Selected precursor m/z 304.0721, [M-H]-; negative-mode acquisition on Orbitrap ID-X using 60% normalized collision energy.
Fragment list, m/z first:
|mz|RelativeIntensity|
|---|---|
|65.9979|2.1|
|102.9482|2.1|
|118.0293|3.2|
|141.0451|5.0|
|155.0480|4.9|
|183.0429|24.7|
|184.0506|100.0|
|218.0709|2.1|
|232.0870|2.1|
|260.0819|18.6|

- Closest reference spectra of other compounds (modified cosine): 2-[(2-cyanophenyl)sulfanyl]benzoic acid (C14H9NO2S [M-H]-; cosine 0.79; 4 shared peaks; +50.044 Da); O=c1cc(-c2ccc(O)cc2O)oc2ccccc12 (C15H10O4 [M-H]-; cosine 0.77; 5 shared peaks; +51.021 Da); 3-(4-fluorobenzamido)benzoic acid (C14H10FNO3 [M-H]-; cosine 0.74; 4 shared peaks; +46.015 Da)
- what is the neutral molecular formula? C17H11N3O3
- Identify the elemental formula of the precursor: C17H10N3O3-
- NEUTRAL_LOSSES: CO2 (carbon dioxide) to 260.0819
- Compound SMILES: O=C(O)c1cccc(Nc2ncnc3c2oc2ccccc23)c1
